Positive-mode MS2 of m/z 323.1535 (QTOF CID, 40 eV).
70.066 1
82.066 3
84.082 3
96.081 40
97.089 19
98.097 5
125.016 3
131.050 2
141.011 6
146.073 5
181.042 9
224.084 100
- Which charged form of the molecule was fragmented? [M+H]+
- exact_mass_neutral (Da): 322.1448
- Proposed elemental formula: C17H23ClN2O2
- Marker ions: 125.016 = chlorobenzyl; 84.082 = tetrahydropyridinium (piperidine type)
- Tentative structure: C1CN(CC(=O)NCC2CC2)CCC1Oc1ccccc1Cl
- Which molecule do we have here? 2-[4-(2-chlorophenoxy)piperidin-1-yl]-N-(cyclopropylmethyl)acetamide
